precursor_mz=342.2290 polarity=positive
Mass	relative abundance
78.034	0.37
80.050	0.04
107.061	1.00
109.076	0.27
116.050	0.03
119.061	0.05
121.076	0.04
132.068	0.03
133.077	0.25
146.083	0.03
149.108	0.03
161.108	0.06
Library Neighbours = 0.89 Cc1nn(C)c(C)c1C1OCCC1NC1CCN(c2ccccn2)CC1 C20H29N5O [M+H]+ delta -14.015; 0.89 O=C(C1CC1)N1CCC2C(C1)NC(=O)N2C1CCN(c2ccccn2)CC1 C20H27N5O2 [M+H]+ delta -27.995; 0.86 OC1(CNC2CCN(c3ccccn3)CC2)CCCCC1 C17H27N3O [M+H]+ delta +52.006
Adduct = [M+H]+
Formula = C19H27N5O
Fragments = 161.108 C10H13N2+; 133.077 C8H9N2+; 109.076 C6H9N2+; 107.061 C6H7N2+; 78.034 C5H4N+
Smiles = n1(C)cc(C2OCCC2NC2CCN(c3ccccn3)CC2)c(C)n1
Name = N-[(2R,3S)-2-(1,3-dimethyl-1H-pyrazol-4-yl)oxolan-3-yl]-1-(pyridin-2-yl)piperidin-4-amine
Instrument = Bruker timsTOF Pro 2
Collision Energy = 60 eV
Ccs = 173.7
